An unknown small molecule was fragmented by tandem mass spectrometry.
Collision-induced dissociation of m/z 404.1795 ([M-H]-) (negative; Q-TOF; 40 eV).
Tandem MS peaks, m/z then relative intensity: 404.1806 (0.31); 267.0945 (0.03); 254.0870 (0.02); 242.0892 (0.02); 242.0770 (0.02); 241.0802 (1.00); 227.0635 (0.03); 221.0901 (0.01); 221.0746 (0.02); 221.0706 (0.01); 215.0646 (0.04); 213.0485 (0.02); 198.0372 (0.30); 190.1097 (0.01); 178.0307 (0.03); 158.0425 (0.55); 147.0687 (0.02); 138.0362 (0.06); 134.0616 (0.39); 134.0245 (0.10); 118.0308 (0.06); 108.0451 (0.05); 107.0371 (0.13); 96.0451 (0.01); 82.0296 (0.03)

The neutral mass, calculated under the [M-H]- assumption, is 404.1795 + 1.0073 = 405.1868 Da.
Of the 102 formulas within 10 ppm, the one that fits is C21H25F2N3O3 (+0.9 ppm, RDBE 10).
Fragments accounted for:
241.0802 C11H11F2N2O2-, loss of C10H13NO
198.0372 C9H6F2NO2-, loss of C12H18N2O
158.0425 C7H6F2NO-, loss of C14H18N2O2
134.0616 C8H8NO-, loss of C13H16F2N2O2
107.0371 C6H5NO-, loss of C15H19F2N2O2
Annotated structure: N-[4-(difluoromethoxy)phenyl]-2-[4-(2-ethoxyphenyl)piperazin-1-yl]acetamide (C21H25F2N3O3), N1(CC(=O)Nc2ccc(OC(F)F)cc2)CCN(c2ccccc2OCC)CC1
